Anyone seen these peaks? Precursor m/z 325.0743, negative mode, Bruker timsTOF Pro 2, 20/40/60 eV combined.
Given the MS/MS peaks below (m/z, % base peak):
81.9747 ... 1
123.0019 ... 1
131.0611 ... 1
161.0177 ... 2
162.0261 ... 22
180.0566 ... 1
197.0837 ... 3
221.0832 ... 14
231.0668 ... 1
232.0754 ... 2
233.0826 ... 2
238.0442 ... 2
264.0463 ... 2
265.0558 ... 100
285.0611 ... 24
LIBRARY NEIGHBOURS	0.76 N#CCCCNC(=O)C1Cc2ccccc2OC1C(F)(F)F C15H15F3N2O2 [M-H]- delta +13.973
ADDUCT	[M-H]-
FORMULA	C14H13F3N4S
FRAGMENTS	285.0611 C14H10FN4S-, 265.0558 C14H9N4S-, 162.0261 C8H6N2S-
SMILES	Cc1ccc2[nH]c(SCc3nccn3CC(F)(F)F)nc2c1
